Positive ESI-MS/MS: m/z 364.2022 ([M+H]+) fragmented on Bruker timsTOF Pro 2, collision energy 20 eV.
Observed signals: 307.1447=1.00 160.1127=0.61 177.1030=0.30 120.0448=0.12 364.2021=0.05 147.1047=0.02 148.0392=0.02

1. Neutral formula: C22H25N3O2
2. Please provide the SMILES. O=C(CNc1cccc2c1CCCC2)Nc1ccccc1C(=O)NC1CC1
